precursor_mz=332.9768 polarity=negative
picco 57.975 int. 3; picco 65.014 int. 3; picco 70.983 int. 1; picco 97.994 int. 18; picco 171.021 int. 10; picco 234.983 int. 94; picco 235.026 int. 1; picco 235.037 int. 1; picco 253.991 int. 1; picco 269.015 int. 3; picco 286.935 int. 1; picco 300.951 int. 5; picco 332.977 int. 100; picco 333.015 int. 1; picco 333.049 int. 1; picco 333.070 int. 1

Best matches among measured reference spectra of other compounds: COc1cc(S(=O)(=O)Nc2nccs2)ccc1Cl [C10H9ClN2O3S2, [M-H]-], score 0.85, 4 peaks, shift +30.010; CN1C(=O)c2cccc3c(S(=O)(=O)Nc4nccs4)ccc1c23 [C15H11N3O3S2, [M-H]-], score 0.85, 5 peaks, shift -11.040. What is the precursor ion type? [M-H]-. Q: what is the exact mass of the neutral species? 333.9849. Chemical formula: C11H11ClN2O4S2. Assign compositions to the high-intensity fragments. 234.983 C8H8ClO4S-; 171.021 C8H8ClO2-; 97.994 C3H2N2S-. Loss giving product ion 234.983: C3H2N2S. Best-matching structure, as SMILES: COc1cc(S(=O)(=O)Nc2nccs2)c(OC)cc1Cl. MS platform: Orbitrap ID-X. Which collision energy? stepped or merged NCE 20/30/60.
